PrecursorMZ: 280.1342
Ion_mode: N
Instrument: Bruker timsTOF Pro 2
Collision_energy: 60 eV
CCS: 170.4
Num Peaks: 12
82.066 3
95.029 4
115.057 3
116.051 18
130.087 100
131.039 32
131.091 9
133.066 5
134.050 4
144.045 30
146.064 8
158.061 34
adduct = [M-H]-
candidate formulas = C9H21FN5O2P (-0.8 ppm), C15H20FNO3 (-4.4 ppm), C11H24FN3S2 (+6.8 ppm), C10H20FN3O5 (+9.9 ppm); 21 CHNOPSFCl formulas within 10 ppm
formula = C15H20FNO3
groups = carboxylic acid; amide; benzene ring; aryl fluoride
smiles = c1(F)ccccc1C(C)C(=O)NC(C(=O)O)C(C)CC
name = (2S,3S)-2-[2-(2-fluorophenyl)propanamido]-3-methylpentanoic acid
